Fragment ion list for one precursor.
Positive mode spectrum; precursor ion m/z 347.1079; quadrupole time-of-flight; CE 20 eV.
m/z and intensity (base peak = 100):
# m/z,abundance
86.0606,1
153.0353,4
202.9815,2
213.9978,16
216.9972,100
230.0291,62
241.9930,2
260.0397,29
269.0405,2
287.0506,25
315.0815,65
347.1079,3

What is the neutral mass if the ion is [M+H]+? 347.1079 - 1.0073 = 346.1006 Da.
formula_candidates=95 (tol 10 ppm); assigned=C14H19FN2O5S; error=+2.2 ppm; rdbe=6
Key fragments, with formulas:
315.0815 C13H16FN2O4S+, loss of methanol (CH4O)
287.0506 C11H12FN2O4S+, loss of C3H8O
260.0397 C10H11FNO4S+, loss of C4H9NO
230.0291 C9H9FNO3S+, loss of C5H11NO2
216.9972 C8H6FO4S+, loss of C6H14N2O
213.9978 C8H5FNO3S+, loss of C6H15NO2
153.0353 C8H6FO2+, loss of C6H14N2O3S
Substructures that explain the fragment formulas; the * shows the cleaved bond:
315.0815 *C(=O)c1ccc(F)cc1S(=O)(=O)N(CC)CC(=O)NCC
260.0397 *N(CC)S(=O)(=O)c1cc(F)ccc1C(=O)OC
230.0291 *C(=O)c1ccc(F)cc1S(=O)(=O)N(*)CC
216.9972 *S(=O)(=O)c1cc(F)ccc1C(=O)OC
The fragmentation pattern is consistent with CCNC(=O)CN(CC)S(=O)(=O)c1cc(F)ccc1C(=O)OC, formula C14H19FN2O5S.
